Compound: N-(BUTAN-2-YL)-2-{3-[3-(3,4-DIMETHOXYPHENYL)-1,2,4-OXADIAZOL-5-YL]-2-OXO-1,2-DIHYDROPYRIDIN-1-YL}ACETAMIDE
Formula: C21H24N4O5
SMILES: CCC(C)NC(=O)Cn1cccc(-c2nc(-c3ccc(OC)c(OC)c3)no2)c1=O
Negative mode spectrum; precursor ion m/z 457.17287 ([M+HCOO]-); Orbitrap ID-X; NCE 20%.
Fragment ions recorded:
strong (>30%): 411.16840 [C21H23N4O5-] 312.09891 [C16H14N3O4-] 44.99763
